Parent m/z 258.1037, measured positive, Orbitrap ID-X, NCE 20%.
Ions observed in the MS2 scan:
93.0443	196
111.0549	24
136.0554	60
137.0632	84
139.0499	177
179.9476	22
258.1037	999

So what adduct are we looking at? [M+H]+
Candidate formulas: C14H12FN3O (-0.1 ppm), C7H20N3O3PS (+0.5 ppm), C6H16FN5O3S (+2.5 ppm), C9H12F5N3 (+5.0 ppm); 9 CHNOPSFCl formulas within 5 ppm
State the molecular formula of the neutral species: C14H12FN3O
Functional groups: amide; benzene ring; pyrimidine; aryl fluoride
Output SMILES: Cc1cc(C(=O)N2CCc3cc(F)ccc32)ncn1
